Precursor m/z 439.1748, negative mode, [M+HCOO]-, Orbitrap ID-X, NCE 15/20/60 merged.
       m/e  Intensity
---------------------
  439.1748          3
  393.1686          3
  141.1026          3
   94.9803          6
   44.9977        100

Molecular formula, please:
C19H27ClN4O3
Can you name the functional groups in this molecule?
amide, methoxy, aniline nitrogen, urea, benzene ring, piperidine, pyrrolidine
Canonical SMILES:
COc1ccc(Cl)cc1N1CCC(NC(=O)N2CCC(CC(N)=O)CC2)C1
What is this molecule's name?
4-(carbamoylmethyl)-N-[1-(5-chloro-2-methoxyphenyl)pyrrolidin-3-yl]piperidine-1-carboxamide
